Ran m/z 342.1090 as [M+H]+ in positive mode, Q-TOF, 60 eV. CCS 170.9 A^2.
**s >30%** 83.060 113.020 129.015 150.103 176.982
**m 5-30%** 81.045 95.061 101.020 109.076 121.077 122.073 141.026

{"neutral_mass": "341.1010", "precursor_ion": "C15H18F2N3O2S+", "fragments": "176.982 C6H3F2O2S+; 150.103 C8H12N3+; 113.020 C6H3F2+; 109.076 C6H9N2+; 83.060 C4H7N2+", "formula": "C15H17F2N3O2S", "rdbe": "8", "groups": "sulfonamide; benzene ring; piperidine; pyrazole; aryl fluoride", "smiles": "N1(S(=O)(=O)c2ccc(F)cc2F)CCCCC1c1ccnn1C"}
